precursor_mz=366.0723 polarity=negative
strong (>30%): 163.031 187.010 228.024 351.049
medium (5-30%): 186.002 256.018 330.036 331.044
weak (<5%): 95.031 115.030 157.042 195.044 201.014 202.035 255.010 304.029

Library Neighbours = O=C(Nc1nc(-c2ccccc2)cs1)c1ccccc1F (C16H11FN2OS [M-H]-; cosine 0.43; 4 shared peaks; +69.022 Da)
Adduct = [M-H]-
Formula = C19H14FN3O2S
Fragments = 351.049 C18H10FN3O2S-; 331.044 C18H9N3O2S-; 228.024 C11H6N3OS-; 187.010 C10H5NOS-; 186.002 C10H4NOS-
Groups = amide, methoxy, nitrile, benzene ring, thiazole, aryl fluoride
Smiles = COc1ccc(-c2csc(NC(=O)c3ccccc3F)n2)cc1CC#N
Name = N-{4-[3-(cyanomethyl)-4-methoxyphenyl]-1,3-thiazol-2-yl}-2-fluorobenzamide
Instrument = Bruker timsTOF Pro 2
Collision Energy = 40 eV
Ccs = 194.5
